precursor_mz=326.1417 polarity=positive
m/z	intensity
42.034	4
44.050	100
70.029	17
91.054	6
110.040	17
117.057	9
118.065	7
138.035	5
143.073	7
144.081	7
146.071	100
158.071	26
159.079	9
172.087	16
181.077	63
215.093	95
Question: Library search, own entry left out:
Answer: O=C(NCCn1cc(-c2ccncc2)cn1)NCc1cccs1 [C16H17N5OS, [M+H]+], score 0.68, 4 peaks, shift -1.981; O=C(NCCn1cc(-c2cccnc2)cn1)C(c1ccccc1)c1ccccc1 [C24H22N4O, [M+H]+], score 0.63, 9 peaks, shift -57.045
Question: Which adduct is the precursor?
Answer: [M+H]+
Question: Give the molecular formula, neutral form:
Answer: C17H16FN5O
Question: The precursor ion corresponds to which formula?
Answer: C17H17FN5O+
Question: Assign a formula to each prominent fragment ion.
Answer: 215.093 C11H11N4O+; 146.071 C8H8N3+; 44.050 C2H6N+
Question: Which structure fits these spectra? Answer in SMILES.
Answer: c1ccc(-c2ccn(CCNC(=O)Nc3ccc(F)cc3)n2)nc1
Question: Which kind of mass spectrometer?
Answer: Orbitrap ID-X
Question: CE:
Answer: NCE 60
